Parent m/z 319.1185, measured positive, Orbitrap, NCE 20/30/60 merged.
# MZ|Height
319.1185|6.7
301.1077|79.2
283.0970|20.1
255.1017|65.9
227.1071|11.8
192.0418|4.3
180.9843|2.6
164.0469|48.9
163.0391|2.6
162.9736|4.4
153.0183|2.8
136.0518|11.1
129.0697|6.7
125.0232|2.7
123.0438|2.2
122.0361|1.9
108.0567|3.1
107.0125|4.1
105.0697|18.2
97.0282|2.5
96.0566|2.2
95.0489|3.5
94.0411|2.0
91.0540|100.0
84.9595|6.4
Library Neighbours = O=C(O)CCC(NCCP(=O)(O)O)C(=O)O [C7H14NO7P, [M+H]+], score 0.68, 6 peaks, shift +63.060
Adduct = [M+H]+
Formula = C17H18O6
Fragments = 301.1077 C17H17O5+; 255.1017 C16H15O3+; 91.0540 C7H7+
Class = Pyranones and derivatives
Smiles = O=c1cc(CCc2ccccc2)oc2c1C(O)C(O)C(O)C2O
Name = Agarotetrol
Main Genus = Aquilaria
